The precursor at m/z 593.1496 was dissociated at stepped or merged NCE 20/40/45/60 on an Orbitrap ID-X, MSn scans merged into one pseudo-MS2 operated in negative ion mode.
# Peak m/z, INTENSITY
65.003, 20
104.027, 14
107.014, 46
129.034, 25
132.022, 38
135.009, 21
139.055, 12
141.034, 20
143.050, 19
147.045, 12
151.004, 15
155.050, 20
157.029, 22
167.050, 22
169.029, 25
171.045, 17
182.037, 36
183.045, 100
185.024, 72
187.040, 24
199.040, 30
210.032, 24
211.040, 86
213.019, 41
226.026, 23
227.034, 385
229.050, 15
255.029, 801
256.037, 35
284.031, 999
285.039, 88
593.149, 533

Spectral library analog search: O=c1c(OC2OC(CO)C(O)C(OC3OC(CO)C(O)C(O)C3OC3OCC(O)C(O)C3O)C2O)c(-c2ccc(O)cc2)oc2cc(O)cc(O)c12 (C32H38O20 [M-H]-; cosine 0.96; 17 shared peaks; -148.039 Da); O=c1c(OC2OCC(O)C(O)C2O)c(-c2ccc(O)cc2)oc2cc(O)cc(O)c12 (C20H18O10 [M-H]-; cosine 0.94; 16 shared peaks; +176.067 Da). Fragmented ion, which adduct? [M-H]-. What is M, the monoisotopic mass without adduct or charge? 594.1585. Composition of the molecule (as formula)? C27H30O15. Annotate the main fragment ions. 285.039 C15H9O6-; 284.031 C15H8O6-; 255.029 C14H7O5-; 132.022 C8H4O2-; 107.014 C6H3O2-. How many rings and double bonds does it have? 13. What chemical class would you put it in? Flavonoids / Flavonoid glycosides. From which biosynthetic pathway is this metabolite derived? Shikimates and Phenylpropanoids > Flavonoids > Flavonols. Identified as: kaempferol 3-neohesperidoside. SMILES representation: CC1OC(OC2C(Oc3c(-c4ccc(O)cc4)oc4cc(O)cc(O)c4c3=O)OC(CO)C(O)C2O)C(O)C(O)C1O. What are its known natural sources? Ginkgo biloba, Clitoria ternatea, Allium ursinum, Mallotus metcalfianus and 8 more.
